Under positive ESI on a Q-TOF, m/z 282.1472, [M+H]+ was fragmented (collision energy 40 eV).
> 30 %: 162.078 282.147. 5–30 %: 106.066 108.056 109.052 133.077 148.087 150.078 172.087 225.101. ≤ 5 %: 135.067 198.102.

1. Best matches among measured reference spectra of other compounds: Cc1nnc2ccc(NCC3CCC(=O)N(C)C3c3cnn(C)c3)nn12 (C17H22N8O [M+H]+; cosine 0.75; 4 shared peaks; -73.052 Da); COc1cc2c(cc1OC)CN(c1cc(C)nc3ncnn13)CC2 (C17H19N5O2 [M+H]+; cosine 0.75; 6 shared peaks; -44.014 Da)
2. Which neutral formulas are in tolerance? C11H16FN7O (-0.4 ppm), C16H18F3N (+2.8 ppm), C14H15N7 (+3.7 ppm), C11H19N7S (-8.3 ppm); 21 CHNOPSFCl formulas within 10 ppm
3. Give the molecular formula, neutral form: C14H15N7
4. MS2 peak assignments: 162.078 C7H8N5+; 150.078 C6H8N5+; 133.077 C8H9N2+
5. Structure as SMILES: Cc1cc(N2CCc3cnc(C)nc3C2)n2ncnc2n1
